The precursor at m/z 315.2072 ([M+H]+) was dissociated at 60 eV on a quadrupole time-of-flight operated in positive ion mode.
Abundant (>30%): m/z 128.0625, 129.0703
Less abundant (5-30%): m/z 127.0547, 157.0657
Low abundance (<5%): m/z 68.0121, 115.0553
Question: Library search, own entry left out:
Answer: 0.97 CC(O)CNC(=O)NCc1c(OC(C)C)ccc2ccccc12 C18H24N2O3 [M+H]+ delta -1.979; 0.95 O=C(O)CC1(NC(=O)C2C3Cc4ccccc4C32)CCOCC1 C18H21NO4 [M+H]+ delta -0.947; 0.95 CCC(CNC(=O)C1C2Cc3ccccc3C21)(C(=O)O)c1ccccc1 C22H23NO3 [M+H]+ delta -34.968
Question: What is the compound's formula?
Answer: C19H26N2O2
Question: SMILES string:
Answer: CC(C)Oc1ccc2ccccc2c1CNC(=O)N(C)C(C)C
Question: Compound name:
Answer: 3-methyl-3-(propan-2-yl)-1-{[2-(propan-2-yloxy)naphthalen-1-yl]methyl}urea
